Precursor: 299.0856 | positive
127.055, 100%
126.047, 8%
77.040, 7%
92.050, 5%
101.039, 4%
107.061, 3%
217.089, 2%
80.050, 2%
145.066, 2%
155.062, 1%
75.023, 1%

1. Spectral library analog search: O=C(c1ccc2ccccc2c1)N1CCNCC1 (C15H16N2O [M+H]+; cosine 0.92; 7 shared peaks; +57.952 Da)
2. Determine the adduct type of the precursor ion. [M+H]+
3. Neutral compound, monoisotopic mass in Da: 298.0776
4. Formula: C16H14N2O2S
5. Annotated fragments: 127.055 C10H7+; 126.047 C10H6+; 77.040 C6H5+
6. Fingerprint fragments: 77.040 = phenyl
7. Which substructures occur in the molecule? sulfonamide; benzene ring; pyridine
8. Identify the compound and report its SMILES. O=S(=O)(NCc1ccccn1)c1ccc2ccccc2c1
9. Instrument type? Bruker timsTOF Pro 2
10. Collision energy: 60 eV
11. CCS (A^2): 169.7
